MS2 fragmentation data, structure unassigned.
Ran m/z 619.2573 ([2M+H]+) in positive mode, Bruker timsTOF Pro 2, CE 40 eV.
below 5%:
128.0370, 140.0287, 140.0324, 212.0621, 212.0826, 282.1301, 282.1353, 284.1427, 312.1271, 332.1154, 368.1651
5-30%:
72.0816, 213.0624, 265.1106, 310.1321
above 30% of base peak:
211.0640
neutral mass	309.1244
precursor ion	C30H41Cl2N6O4+
diagnostic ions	72.0816 = valine immonium
formula	C15H20ClN3O2
smiles	CC(C)C(N)C(=O)NC1CCN(c2ccccc2Cl)C1=O
name	(2S)-2-amino-N-[1-(2-chlorophenyl)-2-oxopyrrolidin-3-yl]-3-methylbutanamide
